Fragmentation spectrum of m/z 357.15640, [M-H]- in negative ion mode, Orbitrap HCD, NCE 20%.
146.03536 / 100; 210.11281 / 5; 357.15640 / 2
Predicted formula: C18H22N4O4. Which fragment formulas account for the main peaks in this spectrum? 210.11281 C11H16NO3-, 146.03536 C7H4N3O-. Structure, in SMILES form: O=C(O)CCC1CCCN(C(=O)CCn2nnc3ccccc3c2=O)C1.
